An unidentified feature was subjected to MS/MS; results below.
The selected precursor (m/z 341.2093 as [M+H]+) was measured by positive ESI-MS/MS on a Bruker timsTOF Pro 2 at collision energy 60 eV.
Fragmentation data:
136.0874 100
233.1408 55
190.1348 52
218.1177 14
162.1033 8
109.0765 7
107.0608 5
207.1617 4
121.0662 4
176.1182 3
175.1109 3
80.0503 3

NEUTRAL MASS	340.2012
PRECURSOR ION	C18H25N6O+
FORMULA	C18H24N6O
RDBE	10
SMILES	CCc1cc(N2CCC(NC(=O)NCc3ccncc3)CC2)ncn1
